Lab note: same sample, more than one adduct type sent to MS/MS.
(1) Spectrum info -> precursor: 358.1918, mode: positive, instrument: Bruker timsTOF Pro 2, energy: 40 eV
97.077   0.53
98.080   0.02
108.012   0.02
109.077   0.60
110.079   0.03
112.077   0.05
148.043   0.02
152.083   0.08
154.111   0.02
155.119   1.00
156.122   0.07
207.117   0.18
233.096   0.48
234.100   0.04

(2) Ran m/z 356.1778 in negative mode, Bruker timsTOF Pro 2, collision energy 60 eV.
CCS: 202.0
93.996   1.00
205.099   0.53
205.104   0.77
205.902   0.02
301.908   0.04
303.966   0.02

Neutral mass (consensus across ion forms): 357.1845 from 358.1918 as [M+H]+, 357.1851 from 356.1778 as [M-H]-
formula: C15H27N5O3S
fragments: from the [M-H]- precursor, 93.996 CH4NO2S-
smiles: Cc1c(CNC(=O)N2CCCCC2CCNS(C)(=O)=O)cnn1C
name: N-[(1,5-dimethyl-1H-pyrazol-4-yl)methyl]-2-(2-methanesulfonamidoethyl)piperidine-1-carboxamide
